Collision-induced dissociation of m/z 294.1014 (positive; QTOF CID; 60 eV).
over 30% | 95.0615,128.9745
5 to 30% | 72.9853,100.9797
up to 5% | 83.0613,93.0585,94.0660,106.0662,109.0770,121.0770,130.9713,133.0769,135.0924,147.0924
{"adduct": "[M+H]+", "formula": "C14H16ClN3O2", "smiles": "o1c(Cl)ccc1C(=O)N1CCCC(c2cc(C)[nH]n2)C1"}
